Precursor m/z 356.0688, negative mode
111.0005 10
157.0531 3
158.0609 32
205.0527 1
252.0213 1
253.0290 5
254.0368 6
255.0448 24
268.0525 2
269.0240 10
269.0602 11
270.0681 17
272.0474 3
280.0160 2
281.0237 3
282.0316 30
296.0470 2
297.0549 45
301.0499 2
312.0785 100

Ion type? [M-H]-
Formula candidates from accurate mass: C19H16ClNO4 (-2.0 ppm), C12H12F5N3O4 (+3.6 ppm), C9H17Cl2F4N5O (+4.1 ppm); 60 CHNOPSFCl formulas within 5 ppm
Predicted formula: C19H16ClNO4
What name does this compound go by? indomethacin
Please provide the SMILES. COc1ccc2c(c1)c(CC(=O)O)c(C)n2C(=O)c1ccc(Cl)cc1
Where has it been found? Penicillium purpurogenum, Penicillium chrysogenum
Instrument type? Orbitrap ID-X, MSn scans merged into one pseudo-MS2
Which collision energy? stepped or merged NCE 15/20/40/60
